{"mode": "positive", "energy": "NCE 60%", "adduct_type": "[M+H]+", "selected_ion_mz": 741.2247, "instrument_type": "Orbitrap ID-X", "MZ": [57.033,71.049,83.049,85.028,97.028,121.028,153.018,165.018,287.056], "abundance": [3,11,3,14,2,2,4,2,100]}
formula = C33H40O19
np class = Shikimates and Phenylpropanoids; Flavonoids; Flavonols
smiles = CC1OC(OCC2OC(Oc3c(-c4ccc(O)cc4)oc4cc(O)cc(O)c4c3=O)C(OC3OC(C)C(O)C(O)C3O)C(O)C2O)C(O)C(O)C1O
name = Clitorin
